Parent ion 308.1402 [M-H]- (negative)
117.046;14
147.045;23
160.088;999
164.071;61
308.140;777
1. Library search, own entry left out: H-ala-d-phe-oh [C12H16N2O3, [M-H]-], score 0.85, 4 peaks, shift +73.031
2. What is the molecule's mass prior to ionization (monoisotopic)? 309.1477
3. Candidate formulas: C10H20F5N3O2 (-0.3 ppm), C18H19N3O2 (-0.8 ppm), C10H23N5O4S (+1.3 ppm), C13H20ClN7 (+2.0 ppm); 26 CHNOPSFCl formulas within 10 ppm
4. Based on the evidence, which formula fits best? C18H19N3O2
5. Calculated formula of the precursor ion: C18H18N3O2-
6. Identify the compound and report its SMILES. CC(NC(=O)CCc1ccccc1O)c1nc2ccccc2[nH]1
7. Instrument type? Bruker timsTOF Pro 2
8. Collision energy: 20 eV
9. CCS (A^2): 173.6
